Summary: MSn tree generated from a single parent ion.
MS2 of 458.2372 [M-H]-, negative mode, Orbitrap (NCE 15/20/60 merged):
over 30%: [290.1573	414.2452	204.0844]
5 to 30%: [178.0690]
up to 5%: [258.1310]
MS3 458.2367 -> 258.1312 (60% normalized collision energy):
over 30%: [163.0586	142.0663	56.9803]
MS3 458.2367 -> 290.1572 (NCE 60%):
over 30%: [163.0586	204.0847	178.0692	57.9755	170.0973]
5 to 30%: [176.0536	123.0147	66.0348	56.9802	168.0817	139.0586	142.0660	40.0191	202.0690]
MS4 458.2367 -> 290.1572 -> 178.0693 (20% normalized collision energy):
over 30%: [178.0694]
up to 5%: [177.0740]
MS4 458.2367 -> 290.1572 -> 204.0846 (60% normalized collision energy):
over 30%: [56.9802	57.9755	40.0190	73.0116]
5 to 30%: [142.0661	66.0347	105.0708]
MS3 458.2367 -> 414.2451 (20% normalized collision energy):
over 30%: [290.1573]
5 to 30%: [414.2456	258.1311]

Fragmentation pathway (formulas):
C26H36NO4S- -(C10H16O4)-> C16H20NS-
C26H36NO4S- -(C9H12O3)-> C17H24NOS- -(C7H12O)-> C10H12NS-
C26H36NO4S- -(C9H12O3)-> C17H24NOS- -(C5H10O)-> C12H14NS-
C26H36NO4S- -(CO2)-> C25H36NO2S-
Formula: C26H37NO4S
Smiles: COC1CCC(N(C(=O)C2CCC(C)CC2)c2cc(C3=CCCCC3)sc2C(=O)O)CC1
